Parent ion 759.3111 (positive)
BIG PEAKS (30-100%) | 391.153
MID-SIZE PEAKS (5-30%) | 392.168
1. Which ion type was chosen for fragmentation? [2M+Na]+
2. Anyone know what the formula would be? C18H20N6O3
3. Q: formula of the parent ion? C36H40N12NaO6+
4. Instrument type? Bruker timsTOF Pro 2
5. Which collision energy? 20 eV
6. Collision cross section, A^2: 264.8
